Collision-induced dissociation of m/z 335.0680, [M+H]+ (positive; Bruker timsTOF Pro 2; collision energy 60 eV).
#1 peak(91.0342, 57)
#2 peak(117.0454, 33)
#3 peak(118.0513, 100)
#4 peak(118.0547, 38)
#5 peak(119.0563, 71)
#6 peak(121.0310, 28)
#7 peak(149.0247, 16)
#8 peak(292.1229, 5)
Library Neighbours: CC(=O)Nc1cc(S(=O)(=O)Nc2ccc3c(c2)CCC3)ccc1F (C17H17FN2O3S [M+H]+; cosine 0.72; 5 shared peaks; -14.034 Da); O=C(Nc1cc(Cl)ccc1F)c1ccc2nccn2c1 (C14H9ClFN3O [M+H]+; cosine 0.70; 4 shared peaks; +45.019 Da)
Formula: C13H13F3N2O3S
Fragments: 91.0342 C4H5F2+
Smiles: CC(Cc1nc(-c2ccc(S(C)(=O)=O)cc2)no1)C(F)(F)F
